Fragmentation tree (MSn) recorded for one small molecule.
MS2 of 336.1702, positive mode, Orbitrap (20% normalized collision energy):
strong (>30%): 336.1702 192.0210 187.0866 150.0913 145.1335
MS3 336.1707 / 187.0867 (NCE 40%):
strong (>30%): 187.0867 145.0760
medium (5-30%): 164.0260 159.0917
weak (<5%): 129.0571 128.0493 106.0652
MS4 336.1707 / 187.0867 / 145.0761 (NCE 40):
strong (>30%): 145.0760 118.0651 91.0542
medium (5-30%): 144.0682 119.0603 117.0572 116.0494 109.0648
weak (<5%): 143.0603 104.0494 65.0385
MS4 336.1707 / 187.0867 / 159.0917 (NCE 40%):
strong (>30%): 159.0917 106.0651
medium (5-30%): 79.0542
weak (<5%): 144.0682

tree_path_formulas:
C20H22N3O2+, minus C9H11NO gives C11H11N2O+, minus C2H2O gives C9H9N2+
C20H22N3O2+, minus C9H11NO gives C11H11N2O+, minus CO gives C10H11N2+
adduct: [M+H]+
formula: C20H21N3O2
smiles: CCOc1ccc(N2CC(c3nc4ccc(C)cc4[nH]3)CC2=O)cc1
